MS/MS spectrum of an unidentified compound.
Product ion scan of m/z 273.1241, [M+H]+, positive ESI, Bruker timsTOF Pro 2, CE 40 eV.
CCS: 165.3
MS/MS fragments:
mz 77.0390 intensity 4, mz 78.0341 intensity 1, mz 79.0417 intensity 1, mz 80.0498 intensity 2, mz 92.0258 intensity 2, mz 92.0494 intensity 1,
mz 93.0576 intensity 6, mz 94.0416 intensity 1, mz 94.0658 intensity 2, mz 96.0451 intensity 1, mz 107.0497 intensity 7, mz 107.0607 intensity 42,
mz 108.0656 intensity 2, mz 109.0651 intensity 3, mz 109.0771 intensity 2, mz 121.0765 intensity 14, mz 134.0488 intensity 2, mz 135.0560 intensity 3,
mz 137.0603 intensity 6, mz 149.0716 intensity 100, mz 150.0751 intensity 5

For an [M+H]+ ion, the uncharged species has mass 273.1241 - 1.0073 = 272.1168 Da.
Candidates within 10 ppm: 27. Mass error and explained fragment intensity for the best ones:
C12H17FN2O4 -1.5 ppm, 96%
C15H16N2O3 +2.7 ppm, 95%
C10H17ClN6O +5.8 ppm, 95%
C9H17N6O2P +6.5 ppm, 96%
Result: C15H16N2O3 (+2.7 ppm, RDBE 9). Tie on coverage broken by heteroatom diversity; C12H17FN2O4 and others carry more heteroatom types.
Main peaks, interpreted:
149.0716 C8H9N2O+, loss of C7H8O2
137.0603 C8H9O2+, loss of C7H8N2O
135.0560 C7H7N2O+, loss of C8H10O2
121.0765 C7H9N2+, loss of C8H8O3
107.0607 C6H7N2+, loss of C9H10O3
107.0497 C7H7O+, loss of C8H10N2O2
77.0390 C6H5+, loss of C9H12N2O3; phenyl
So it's COc1cccc(OCC(=O)N(C)c2cccnc2)c1, which fits C15H16N2O3.
